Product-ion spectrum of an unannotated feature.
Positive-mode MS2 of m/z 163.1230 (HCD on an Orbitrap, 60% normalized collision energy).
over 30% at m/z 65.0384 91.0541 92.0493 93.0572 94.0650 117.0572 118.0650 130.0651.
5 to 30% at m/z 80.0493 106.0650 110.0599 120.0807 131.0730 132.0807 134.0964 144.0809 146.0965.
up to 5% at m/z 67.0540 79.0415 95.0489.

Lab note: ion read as [M+H]+, so M = 163.1230 - 1.0073 = 162.1157 Da.
The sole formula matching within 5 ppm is C10H14N2, at +0.2 ppm with RDBE 5.
My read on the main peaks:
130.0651 C9H8N+, loss of CH7N
118.0650 C8H8N+, loss of C2H7N
117.0572 C8H7N+, loss of C2H8N
94.0650 C6H8N+, loss of C4H7N
93.0572 C6H7N+, loss of C4H8N
92.0493 C6H6N+, loss of C4H9N
91.0541 C7H7+, loss of C3H8N2
Proposed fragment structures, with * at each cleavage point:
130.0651 *CCCC(*)c1cccnc1
118.0650 *CCC(*)c1cccnc1
117.0572 *CCC(*)c1cccnc1
94.0650 *C(*)c1cccnc1
Annotated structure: 3-(piperidin-2-yl)pyridine (C10H14N2), c1cncc(C2CCCCN2)c1
Chemical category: Alkaloids and derivatives
